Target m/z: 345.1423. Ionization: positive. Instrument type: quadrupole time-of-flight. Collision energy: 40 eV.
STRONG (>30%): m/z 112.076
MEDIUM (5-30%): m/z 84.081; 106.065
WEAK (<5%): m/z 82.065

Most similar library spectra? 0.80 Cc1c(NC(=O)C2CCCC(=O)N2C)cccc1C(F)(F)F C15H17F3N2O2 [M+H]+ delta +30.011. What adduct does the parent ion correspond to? [M+H]+. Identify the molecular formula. C16H19F3N2O3. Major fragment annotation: 112.076 C6H10NO+; 106.065 C7H8N+; 84.081 C5H10N+. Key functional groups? amide, lactam, benzene ring, trifluoromethyl. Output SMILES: CN1C(=O)CCCC1C(=O)Nc1ccc(COCC(F)(F)F)cc1.
